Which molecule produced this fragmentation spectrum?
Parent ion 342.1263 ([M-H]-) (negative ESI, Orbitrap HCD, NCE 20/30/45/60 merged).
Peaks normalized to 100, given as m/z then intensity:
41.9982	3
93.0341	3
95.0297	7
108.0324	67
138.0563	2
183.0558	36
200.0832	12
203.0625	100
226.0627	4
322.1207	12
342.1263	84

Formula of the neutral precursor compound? C18H18FN3O3
Predicted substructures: amide; lactam; benzene ring; pyridine; aryl fluoride
Assigned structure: n1cc(NC(=O)CC2CCCC(=O)N2)ccc1Oc1ccccc1F
